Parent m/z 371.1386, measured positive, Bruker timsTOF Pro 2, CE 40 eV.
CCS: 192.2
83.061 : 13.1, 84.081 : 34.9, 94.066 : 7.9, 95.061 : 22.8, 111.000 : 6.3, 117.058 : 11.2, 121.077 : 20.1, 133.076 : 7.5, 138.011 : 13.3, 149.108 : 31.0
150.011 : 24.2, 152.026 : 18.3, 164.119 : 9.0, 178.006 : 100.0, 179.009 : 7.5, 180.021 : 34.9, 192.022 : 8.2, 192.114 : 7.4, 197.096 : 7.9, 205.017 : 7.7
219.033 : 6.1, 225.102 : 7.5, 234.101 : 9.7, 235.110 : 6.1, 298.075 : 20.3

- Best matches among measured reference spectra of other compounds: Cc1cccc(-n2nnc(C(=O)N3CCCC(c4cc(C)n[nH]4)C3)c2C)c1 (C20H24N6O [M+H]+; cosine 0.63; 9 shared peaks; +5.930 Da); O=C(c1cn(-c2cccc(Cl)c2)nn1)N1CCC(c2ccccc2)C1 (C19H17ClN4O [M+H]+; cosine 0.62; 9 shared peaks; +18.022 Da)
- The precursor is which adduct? [M+H]+
- Which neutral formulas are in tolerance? C18H19ClN6O (+1.2 ppm), C18H18F4N2O2 (+2.4 ppm), C15H25ClF2N2O2S (+5.4 ppm); 108 CHNOPSFCl formulas within 10 ppm
- Formula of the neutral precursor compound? C18H19ClN6O
- Peak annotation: 164.119 C9H14N3+; 149.108 C9H13N2+; 121.077 C7H9N2+; 117.058 C8H7N+; 95.061 C5H7N2+; 94.066 C6H8N+; 84.081 C5H10N+; 83.061 C4H7N2+
- Which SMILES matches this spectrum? Cn1nccc1C1CCCCN1C(=O)c1cn(-c2ccccc2Cl)nn1
